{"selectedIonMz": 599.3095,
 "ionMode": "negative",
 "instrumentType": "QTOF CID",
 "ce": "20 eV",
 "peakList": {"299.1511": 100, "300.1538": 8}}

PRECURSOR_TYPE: [2M-H]-
What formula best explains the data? C16H20N4O2
Annotate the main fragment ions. 299.1511 C16H19N4O2-
